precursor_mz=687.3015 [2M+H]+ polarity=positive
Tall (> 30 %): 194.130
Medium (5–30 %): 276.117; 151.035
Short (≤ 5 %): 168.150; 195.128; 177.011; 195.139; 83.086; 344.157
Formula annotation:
C17H21N5OS
MS2 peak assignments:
276.117 C14H18N3OS+, 194.130 C10H16N3O+, 177.011 C8H5N2OS+, 168.150 C9H18N3+, 83.086 C6H11+
Elucidated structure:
CC(C)(C)C(Cn1ccnc1)NC(=O)Nc1nc2ccccc2s1
Instrument:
Bruker timsTOF Pro 2
Energy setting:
60 eV
CCS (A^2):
260.9
